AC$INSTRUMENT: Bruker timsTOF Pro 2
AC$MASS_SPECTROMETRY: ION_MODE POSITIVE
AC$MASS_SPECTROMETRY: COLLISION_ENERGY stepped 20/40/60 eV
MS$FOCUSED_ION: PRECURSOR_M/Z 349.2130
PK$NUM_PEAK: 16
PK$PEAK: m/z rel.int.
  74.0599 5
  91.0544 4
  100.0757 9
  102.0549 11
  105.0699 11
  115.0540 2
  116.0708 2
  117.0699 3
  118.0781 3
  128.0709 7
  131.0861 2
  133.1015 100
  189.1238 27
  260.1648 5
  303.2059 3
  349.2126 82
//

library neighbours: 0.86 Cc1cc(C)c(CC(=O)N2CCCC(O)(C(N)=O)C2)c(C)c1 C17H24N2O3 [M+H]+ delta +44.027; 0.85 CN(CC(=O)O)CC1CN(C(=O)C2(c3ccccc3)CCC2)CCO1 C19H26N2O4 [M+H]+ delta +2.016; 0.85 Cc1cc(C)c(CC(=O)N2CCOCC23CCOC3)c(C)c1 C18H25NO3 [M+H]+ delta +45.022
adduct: [M+H]+
neutral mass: 348.2049
formula: C19H28N2O4
diagnostic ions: 100.0757 = methylene-morpholinium, 91.0544 = benzyl/tropylium
rdbe: 7
name: 2-[methyl({4-[2-(2,4,6-trimethylphenyl)acetyl]morpholin-2-yl}methyl)amino]acetic acid
smiles: Cc1cc(C)c(CC(=O)N2CCOC(CN(C)CC(=O)O)C2)c(C)c1
